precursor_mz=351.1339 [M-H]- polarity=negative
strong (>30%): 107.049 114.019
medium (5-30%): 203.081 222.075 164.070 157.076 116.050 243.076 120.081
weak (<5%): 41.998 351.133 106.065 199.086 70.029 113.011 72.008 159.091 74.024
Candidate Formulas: C15H20F4N2O3 (+0.5 ppm), C16H24F3O3P (-1.0 ppm), C20H20N2O4 (-3.2 ppm), C20H26ClFS (-4.5 ppm), C8H17F5N8O2 (+4.9 ppm); 38 CHNOPSFCl formulas within 5 ppm
Formula: C20H20N2O4
Class: Carboxylic acids and derivatives / Amino acids, peptides, and analogues
Smiles: Cc1ccccc1OCC(=O)NC(Cc1c[nH]c2ccccc12)C(=O)O
Instrument: Orbitrap ID-X
Collision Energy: NCE 30
